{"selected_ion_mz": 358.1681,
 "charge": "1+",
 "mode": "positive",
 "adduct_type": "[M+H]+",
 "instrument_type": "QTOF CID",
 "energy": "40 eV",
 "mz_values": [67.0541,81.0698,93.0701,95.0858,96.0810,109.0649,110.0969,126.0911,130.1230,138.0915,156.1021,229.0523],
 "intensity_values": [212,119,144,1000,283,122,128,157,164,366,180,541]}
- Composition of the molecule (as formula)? C18H20FN5O2
- Proposed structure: N#Cc1c(F)cccc1-n1ccc(NC(=O)N2CCC(CCO)CC2)n1
- Proper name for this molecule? N-[1-(2-cyano-3-fluorophenyl)-1H-pyrazol-3-yl]-4-(2-hydroxyethyl)piperidine-1-carboxamide
